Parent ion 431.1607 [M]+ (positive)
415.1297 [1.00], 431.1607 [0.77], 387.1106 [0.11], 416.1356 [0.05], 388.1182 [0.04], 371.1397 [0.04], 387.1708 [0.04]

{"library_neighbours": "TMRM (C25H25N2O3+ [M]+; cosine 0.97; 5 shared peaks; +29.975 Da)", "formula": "C25H23N2O5+", "fragments": "416.1356 C24H20N2O5+; 415.1297 C24H19N2O5+; 388.1182 C23H18NO5+; 387.1708 C24H23N2O3+; 387.1106 C23H17NO5+; 371.1397 C23H19N2O3+", "neutral_losses": "CH3 (a methyl radical) to 416.1356; CO2 (carbon dioxide) to 387.1708", "class": "1-benzopyrans", "name": "5-carboxy methylrhodamine", "smiles": "CN(C)c1ccc2c(-c3ccc(C(=O)O)cc3C(=O)O)c3ccc(=[N+](C)C)cc-3oc2c1", "instrument": "Orbitrap ID-X", "collision_energy": "NCE 60"}
